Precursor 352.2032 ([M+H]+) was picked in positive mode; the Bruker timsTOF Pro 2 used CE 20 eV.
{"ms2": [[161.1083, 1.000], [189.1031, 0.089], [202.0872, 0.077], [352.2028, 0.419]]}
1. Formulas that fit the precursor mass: C19H30NO3P (-1.2 ppm), C21H25N3O2 (+3.5 ppm), C15H30ClN3O4 (+9.8 ppm); 30 CHNOPSFCl formulas within 10 ppm
2. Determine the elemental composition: C21H25N3O2
3. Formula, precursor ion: C21H26N3O2+
4. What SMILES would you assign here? c1cccc(CN(CC(=O)N2CCCc3cc(OC)ccc32)C2CC2)n1
